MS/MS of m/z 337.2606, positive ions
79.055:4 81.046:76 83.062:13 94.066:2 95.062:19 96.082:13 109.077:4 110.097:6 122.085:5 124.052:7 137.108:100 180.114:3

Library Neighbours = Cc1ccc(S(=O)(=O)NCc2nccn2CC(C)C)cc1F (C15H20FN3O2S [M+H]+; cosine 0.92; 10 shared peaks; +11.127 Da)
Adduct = [M+H]+
Formula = C18H32N4O2
Fragments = 137.108 C8H13N2+, 96.082 C6H10N+, 95.062 C5H7N2+, 83.062 C4H7N2+, 81.046 C4H5N2+
Smiles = CC(C)Cn1ccnc1CNC(=O)NC(C)(CO)C1CCCCC1
Instrument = Bruker timsTOF Pro 2
Collision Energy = 60 eV
Ccs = 186.9
